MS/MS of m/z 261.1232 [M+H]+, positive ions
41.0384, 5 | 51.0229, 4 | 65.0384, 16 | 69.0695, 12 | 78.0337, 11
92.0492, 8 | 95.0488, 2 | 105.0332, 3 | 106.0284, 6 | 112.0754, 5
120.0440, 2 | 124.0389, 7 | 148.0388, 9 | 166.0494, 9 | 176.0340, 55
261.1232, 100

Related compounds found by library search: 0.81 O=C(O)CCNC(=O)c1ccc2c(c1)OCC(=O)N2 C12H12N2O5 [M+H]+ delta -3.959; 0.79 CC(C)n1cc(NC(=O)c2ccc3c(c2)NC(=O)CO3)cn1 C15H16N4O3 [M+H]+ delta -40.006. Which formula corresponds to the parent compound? C14H16N2O3. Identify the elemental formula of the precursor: C14H17N2O3+. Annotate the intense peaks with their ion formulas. 176.0340 C9H6NO3+, 69.0695 C5H9+, 65.0384 C5H5+. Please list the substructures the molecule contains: amide; lactam; benzene ring; piperidine. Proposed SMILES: O=C1COc2ccc(C(=O)N3CCCCC3)cc2N1. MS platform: Orbitrap ID-X, MSn scans merged into one pseudo-MS2. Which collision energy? merged NCE 15/20/40/60.
